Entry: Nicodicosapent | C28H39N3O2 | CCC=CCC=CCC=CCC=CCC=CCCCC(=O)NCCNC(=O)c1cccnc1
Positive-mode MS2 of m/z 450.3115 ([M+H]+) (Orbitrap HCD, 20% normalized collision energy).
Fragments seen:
+++ [over 30%]: 149.0710 [C8H9N2O+],166.0975 [C8H12N3O+]
++ [5 to 30%]: 148.0869 [C8H10N3+],201.1638 [C15H21+],232.1084 [C12H14N3O2+],450.3120 [C28H40N3O2+]
+ [up to 5%]: 93.0698 [C7H9+],119.0855 [C9H11+],121.1011 [C9H13+],131.0854 [C10H11+],133.1012 [C10H13+],145.1014 [C11H13+],173.1328 [C13H17+],187.1482 [C14H19+],285.2221 [C20H29O+],327.2802 [C22H35N2+]
